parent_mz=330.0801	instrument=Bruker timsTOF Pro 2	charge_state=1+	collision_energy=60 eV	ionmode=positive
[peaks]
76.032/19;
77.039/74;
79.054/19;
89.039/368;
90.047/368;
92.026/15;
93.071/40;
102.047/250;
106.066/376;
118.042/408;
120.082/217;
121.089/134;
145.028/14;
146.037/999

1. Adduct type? [M+H]+
2. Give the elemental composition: C17H15NO4S
3. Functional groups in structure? aniline nitrogen, sulfonamide, benzene ring
4. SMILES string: Cc1cc(C)cc(NS(=O)(=O)c2ccc3oc(=O)ccc3c2)c1
5. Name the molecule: N-(3,5-dimethylphenyl)-2-oxo-2H-chromene-6-sulfonamide
